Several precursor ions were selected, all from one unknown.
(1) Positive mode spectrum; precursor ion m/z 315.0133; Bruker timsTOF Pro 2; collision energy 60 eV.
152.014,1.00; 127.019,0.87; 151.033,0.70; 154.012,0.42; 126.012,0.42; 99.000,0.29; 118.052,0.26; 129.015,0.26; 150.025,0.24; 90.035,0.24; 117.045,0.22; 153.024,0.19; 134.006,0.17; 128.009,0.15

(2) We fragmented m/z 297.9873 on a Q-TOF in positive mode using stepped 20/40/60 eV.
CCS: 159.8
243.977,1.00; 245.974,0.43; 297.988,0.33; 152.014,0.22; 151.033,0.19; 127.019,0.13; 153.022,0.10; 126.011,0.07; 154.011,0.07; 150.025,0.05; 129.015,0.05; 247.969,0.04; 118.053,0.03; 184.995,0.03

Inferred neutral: 314.0060 from 315.0133 as [M+H]+; 314.0066 from 297.9873 as [M+H-NH3]+
1. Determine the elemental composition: C11H11ClN4OS2
2. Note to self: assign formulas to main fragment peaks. from the [M+H-NH3]+ precursor, 243.977 C8H7ClN3S2+, 126.011 C6H5ClN+
3. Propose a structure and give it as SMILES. NC(=O)CCSc1nnc(Nc2ccccc2Cl)s1
4. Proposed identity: 3-({5-[(2-chlorophenyl)amino]-1,3,4-thiadiazol-2-yl}sulfanyl)propanamide
